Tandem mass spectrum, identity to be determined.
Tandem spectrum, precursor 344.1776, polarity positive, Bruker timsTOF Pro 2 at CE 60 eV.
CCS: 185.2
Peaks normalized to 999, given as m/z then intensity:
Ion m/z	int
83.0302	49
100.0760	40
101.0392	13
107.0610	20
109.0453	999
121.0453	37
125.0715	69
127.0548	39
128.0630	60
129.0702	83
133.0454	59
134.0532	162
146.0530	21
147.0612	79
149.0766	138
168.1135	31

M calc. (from [M+H]+): 344.1776 - 1.0073 = 343.1703 Da
We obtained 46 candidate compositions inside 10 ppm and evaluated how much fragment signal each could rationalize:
C16H23F2N3O3 -1.2 ppm, 95%
C19H22FN3O2 +2.1 ppm, 97%
C17H27FNO3P -2.7 ppm, 92%
C12H19F2N9O +6.6 ppm, 97%
C16H26FN3O2S -7.7 ppm, 95%
C19H22FN3O2 or C12H19F2N9O? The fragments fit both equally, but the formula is C19H22FN3O2 (+2.1 ppm, RDBE 10).
Explaining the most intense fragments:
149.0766 C10H10F+, loss of C9H13N3O2
147.0612 C10H8F+, loss of C9H15N3O2
134.0532 C9H7F+, loss of C10H16N3O2
133.0454 C9H6F+, loss of C10H17N3O2
129.0702 C10H9+, loss of C9H14FN3O2
125.0715 C6H9N2O+, loss of C13H14FNO
109.0453 C7H6F+, loss of C12H17N3O2; fluorobenzyl
For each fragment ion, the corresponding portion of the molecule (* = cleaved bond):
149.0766 *C1CC(c2cccc(F)c2)C1
147.0612 *C1CC(c2cccc(F)c2)C1
134.0532 *CC(C*)c1cccc(F)c1
133.0454 *CC(C*)c1cccc(F)c1
Hence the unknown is C1(C(=O)N2CCOC(Cn3cccn3)C2)CC(c2cccc(F)c2)C1, corresponding to C19H22FN3O2.
